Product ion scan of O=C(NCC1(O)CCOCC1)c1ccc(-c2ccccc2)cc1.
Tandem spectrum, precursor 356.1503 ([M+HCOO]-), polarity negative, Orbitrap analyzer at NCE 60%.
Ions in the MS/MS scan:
41.9983 11, 44.9979 100
69.0344 4, 196.0770 6
208.0771 4, 210.0927 7
252.1034 4, 262.1242 5
